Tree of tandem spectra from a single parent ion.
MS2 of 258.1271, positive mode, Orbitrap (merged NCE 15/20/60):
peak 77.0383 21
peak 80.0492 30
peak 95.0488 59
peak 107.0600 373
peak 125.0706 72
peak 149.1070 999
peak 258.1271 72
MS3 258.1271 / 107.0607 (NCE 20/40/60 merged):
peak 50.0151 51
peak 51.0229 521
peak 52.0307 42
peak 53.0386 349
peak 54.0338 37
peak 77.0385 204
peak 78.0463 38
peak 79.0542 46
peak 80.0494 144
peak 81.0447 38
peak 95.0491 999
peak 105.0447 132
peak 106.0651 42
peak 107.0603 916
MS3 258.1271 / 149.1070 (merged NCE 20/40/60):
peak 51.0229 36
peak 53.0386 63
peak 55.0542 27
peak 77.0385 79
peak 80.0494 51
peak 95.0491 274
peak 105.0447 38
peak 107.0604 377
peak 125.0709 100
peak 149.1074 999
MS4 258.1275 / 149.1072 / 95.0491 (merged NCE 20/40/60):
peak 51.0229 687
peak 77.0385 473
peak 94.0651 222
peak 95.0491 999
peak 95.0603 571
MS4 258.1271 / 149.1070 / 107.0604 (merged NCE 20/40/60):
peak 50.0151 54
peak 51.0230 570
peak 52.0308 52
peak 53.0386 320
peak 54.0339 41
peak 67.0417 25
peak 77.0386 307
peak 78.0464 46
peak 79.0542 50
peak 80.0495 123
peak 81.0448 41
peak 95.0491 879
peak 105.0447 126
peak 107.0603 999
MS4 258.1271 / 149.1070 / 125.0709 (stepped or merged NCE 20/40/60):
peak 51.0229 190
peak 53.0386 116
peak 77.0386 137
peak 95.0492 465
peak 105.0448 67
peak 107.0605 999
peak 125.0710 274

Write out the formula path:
C11H20N3O2S+, minus C5H13NO2S gives C6H7N2+
C11H20N3O2S+, minus C2H7NO2S gives C9H13N2+, minus C3H6 gives C6H7N2+
- which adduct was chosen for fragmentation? [M+H]+
- What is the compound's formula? C11H19N3O2S
- SMILES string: CCS(=O)(=O)NC(C)c1cc2n(n1)CCCC2
